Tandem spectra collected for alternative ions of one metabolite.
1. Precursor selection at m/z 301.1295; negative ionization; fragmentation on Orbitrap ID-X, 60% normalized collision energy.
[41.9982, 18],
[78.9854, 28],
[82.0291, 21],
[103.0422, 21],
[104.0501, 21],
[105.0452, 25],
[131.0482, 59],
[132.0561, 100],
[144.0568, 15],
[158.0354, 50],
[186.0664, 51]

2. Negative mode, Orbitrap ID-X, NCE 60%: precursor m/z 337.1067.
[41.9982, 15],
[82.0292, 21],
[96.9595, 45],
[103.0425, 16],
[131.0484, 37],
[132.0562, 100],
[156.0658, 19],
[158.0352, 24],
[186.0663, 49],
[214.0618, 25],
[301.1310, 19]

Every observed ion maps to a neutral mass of 302.1368 from 301.1295 as [M-H]-; 302.1373 from 337.1067 as [M+Cl]-.
{"formula": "C15H18N4O3", "fragments": "from the [M+Cl]- precursor, 214.0618 C11H8N3O2-, 186.0663 C10H8N3O-, 158.0352 C8H4N3O-, 132.0562 C7H6N3-, 131.0484 C7H5N3-", "smiles": "COCCN1CC(C(=O)Nc2ccc3[nH]ncc3c2)CC1=O"}
